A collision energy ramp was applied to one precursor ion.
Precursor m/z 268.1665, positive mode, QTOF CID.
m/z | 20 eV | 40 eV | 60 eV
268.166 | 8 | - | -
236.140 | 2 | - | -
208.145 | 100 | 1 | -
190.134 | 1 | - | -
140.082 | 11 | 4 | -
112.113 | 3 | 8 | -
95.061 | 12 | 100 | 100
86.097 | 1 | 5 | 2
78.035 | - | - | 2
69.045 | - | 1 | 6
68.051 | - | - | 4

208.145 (C11H18N3O+) dominates at low energy and 95.061 (C5H7N2+) at high energy.
Adduct	[M+H]+
Formula	C13H21N3O3
Smiles	COC(=O)C(NC(=O)C(C)n1cccn1)C(C)(C)C
Name	methyl 3,3-dimethyl-2-[2-(1H-pyrazol-1-yl)propanamido]butanoate
